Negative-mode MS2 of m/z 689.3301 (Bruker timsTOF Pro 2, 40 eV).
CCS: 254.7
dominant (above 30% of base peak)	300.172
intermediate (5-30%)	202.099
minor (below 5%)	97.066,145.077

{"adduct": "[2M-H]-", "neutral_mass": "345.1689", "precursor_ion": "C36H45N6O8-", "fragments": "300.172 C17H22N3O2-, 202.099 C11H12N3O-", "formula": "C18H23N3O4", "rdbe": "9", "groups": "carboxylic acid, amide, benzene ring, indole", "smiles": "CNC(=O)Cn1ccc2ccc(NC(=O)C(C(=O)O)C(C)(C)C)cc21"}
